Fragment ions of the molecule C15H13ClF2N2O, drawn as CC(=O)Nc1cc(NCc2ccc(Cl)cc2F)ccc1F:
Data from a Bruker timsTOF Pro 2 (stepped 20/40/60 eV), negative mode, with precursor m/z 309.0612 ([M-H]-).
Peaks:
[108.9850, 17] "C6H2Cl-"
[117.0459, 3] "C7H5N2-"
[128.9913, 60] "C6H3ClF-"
[145.0409, 8] "C8H5N2O-"
[146.0486, 100] "C8H6N2O-"
[159.0554, 6] "C9H7N2O-"
[267.0335, 26]
[269.0489, 38] "C15H10ClN2O-"
[289.0549, 61] "C15H11ClFN2O-"
[309.0613, 96] "C15H12ClF2N2O-"
Collision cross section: 169.1
